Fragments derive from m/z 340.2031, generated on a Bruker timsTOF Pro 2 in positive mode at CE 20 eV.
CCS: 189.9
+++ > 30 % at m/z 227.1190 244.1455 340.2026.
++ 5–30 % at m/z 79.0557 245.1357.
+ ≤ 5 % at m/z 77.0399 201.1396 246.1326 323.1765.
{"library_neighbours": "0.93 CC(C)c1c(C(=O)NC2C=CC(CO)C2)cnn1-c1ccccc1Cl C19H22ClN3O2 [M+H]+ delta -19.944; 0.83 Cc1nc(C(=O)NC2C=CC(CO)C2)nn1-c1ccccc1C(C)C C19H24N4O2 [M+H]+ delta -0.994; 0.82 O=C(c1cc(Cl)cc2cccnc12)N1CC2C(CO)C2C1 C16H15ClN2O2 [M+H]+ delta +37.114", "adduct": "[M+H]+", "formula": "C20H25N3O2", "smiles": "CC(C)(C)c1nn(-c2ccccc2)cc1C(=O)NC1C=CC(CO)C1"}
